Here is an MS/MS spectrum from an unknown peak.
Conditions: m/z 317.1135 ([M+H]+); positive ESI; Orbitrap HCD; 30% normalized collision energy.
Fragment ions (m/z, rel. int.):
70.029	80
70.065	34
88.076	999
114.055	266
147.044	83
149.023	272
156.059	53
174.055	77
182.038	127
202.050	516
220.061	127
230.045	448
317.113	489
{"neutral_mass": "316.1059", "precursor_ion": "C16H17N2O5+", "fragments": "230.045 C12H8NO4+, 202.050 C11H8NO3+, 174.055 C10H8NO2+, 114.055 C5H8NO2+, 88.076 C4H10NO+, 70.065 C4H8N+, 70.029 C3H4NO+", "neutral_losses": "C4H9NO (morpholine) to 230.045", "formula": "C16H16N2O5", "rdbe": "10", "groups": "amide, benzene ring, morpholine", "smiles": "O=C(Cc1cc(-c2ccc3c(c2)OCO3)on1)N1CCOCC1"}
